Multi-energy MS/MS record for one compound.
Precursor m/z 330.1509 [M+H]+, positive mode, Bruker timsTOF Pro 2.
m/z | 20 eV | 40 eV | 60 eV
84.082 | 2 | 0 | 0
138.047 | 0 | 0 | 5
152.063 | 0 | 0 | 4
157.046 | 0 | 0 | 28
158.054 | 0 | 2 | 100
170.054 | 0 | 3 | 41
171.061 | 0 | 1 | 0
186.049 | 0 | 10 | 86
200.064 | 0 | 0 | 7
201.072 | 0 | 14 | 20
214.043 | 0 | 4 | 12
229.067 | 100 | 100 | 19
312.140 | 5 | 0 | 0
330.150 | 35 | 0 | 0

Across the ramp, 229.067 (C14H10FO2+) is the base peak at the low end and 158.054 (C11H7F+) at the high end.
{"fragments": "229.067 C14H10FO2+; 214.043 C13H7FO2+; 201.072 C13H10FO+; 186.049 C12H7FO+; 170.054 C12H7F+; 158.054 C11H7F+; 157.046 C11H6F+", "formula": "C19H20FNO3", "smiles": "COc1ccc(-c2ccc(C(=O)N3CCCC(O)C3)c(F)c2)cc1", "name": "1-{3-fluoro-4'-methoxy-[1,1'-biphenyl]-4-carbonyl}piperidin-3-ol"}
